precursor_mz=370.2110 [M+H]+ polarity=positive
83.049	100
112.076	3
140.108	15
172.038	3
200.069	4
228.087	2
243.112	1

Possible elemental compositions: C19H26F3N3O (+2.5 ppm), C13H28FN5O6 (+3.7 ppm), C15H33FN3O2PS (+6.0 ppm); 43 CHNOPSFCl formulas within 10 ppm
Empirical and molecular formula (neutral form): C19H26F3N3O
Exercise: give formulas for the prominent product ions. 200.069 C10H9F3N+; 140.108 C8H14NO+; 112.076 C6H10NO+; 83.049 C5H7O+
Identify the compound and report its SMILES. CC1CC1C(=O)NCCCN1CCN(c2cccc(C(F)(F)F)c2)CC1
Name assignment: 2-methyl-N-(3-{4-[3-(trifluoromethyl)phenyl]piperazin-1-yl}propyl)cyclopropane-1-carboxamide
Which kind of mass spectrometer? Bruker timsTOF Pro 2
Which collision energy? 60 eV
Collision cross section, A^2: 191.8
